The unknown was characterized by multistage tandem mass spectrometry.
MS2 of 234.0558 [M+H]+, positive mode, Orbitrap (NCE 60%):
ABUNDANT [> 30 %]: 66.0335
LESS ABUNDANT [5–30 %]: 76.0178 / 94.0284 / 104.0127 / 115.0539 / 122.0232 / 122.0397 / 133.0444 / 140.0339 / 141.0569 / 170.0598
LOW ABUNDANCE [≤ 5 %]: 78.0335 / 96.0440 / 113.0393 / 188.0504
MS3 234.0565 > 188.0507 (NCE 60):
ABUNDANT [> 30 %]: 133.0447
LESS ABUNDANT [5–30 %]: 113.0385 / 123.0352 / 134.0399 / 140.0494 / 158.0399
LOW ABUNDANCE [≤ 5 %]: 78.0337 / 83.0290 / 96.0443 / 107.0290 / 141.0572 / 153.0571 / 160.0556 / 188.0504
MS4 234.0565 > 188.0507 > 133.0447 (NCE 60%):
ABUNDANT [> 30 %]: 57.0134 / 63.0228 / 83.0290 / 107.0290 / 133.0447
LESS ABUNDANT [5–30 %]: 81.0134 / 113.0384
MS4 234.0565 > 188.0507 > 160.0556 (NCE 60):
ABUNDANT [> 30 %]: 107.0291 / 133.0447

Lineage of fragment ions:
C12H9FNO3+ -(CH2O2)-> C11H7FNO+ -(C2HNO)-> C9H6F+
C12H9FNO3+ -(CH2O2)-> C11H7FNO+ -(CO)-> C10H7FN+
Formula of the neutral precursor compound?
C12H8FNO3
Resolved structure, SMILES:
O=C(O)c1ccnc(Oc2ccccc2F)c1
